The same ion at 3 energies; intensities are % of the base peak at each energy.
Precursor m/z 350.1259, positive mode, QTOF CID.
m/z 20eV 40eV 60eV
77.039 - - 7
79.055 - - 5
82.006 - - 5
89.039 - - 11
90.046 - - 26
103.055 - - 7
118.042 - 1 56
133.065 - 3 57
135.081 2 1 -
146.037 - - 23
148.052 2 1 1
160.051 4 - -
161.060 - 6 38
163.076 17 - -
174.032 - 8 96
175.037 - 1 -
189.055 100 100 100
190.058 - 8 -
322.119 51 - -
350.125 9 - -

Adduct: [M+H]+
What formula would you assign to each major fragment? 189.055 C11H9O3+, 163.076 C10H11O2+, 161.060 C10H9O2+, 133.065 C9H9O+
Top-ranked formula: C18H15N5O3
Tentative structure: COc1ccc2oc(C)c(C(=O)Nc3cccc(-c4nnn[nH]4)c3)c2c1
